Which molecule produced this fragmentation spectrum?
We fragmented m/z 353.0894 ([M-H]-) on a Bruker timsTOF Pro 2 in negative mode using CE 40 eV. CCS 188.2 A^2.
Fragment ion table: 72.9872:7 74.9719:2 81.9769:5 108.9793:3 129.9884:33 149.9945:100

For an [M-H]- ion, the uncharged species has mass 353.0894 + 1.0073 = 354.0967 Da.
At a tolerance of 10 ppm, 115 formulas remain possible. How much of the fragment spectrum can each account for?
C15H16F2N4O2S +1.3 ppm, 100%
C12H17F3N4O3S -1.9 ppm, 100%
C13H21F2N2O3PS -3.3 ppm, 100%
The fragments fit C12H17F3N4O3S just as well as C15H16F2N4O2S, but the true formula is C15H16F2N4O2S (+1.3 ppm, RDBE 9).
Assigned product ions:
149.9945 C3H2F2N3S-, loss of C12H13NO2
129.9884 C3HFN3S-, loss of C12H14FNO2
This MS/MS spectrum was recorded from COc1ccc(C(NC(=O)Nc2nnc(C(F)F)s2)C2CC2)cc1, which has the formula C15H16F2N4O2S.
WARNING: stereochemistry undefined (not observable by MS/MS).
